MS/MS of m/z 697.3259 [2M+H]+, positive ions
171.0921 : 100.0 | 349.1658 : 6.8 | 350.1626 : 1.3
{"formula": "C20H20N4O2", "fragments": "349.1658 C20H21N4O2+, 171.0921 C11H11N2+", "rdbe": "13", "groups": "aniline nitrogen; carbamate; benzene ring; pyrazole", "smiles": "Cc1cccc(-c2[nH]ncc2CNc2ccc(N3CCOC3=O)cc2)c1", "instrument": "Bruker timsTOF Pro 2", "collision_energy": "40 eV", "ccs": "262.6"}
